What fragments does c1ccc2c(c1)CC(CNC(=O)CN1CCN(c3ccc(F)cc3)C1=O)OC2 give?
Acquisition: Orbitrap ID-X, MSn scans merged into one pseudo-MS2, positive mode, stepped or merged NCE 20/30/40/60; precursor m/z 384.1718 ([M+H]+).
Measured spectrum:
peak_mz	intensity	annotation
41.0260	0.03	C2H3N+
44.0495	0.06	C2H6N+
56.0495	0.59	C3H6N+
75.0228	0.05	C6H3+
109.0447	0.04	C7H6F+
122.0399	0.09	C7H5FN+
123.0352	0.03	C6H4FN2+
136.0556	0.04	C8H7FN+
165.0822	0.04	C9H10FN2+
193.0771	1.00	C10H10FN2O+
221.0720	0.38	C11H10FN2O2+
384.1711	0.09	C21H23FN3O3+
